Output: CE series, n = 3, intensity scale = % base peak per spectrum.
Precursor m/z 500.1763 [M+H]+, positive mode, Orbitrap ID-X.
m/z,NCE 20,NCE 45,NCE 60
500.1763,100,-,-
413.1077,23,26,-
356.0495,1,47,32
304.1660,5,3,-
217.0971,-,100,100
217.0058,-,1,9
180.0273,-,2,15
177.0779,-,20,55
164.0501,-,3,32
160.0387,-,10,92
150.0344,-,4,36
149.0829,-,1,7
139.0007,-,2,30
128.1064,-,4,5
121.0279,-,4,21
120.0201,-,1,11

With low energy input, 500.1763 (C24H27FN5O4S+) is the prominent product ion; with high energy input, 217.0971 (C12H13N2O2+) is.
{"fragments": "413.1077 C20H18FN4O3S+; 356.0495 C17H11FN3O3S+; 217.0971 C12H13N2O2+; 121.0279 C7H5O2+", "formula": "C24H26FN5O4S", "name": "N-(2-FLUOROPHENYL)-5-[(4-{[3-(MORPHOLIN-4-YL)PROPYL]CARBAMOYL}PHENOXY)METHYL]-1,3,4-THIADIAZOLE-2-CARBOXAMIDE", "smiles": "O=C(NCCCN1CCOCC1)c1ccc(OCc2nnc(C(=O)Nc3ccccc3F)s2)cc1"}
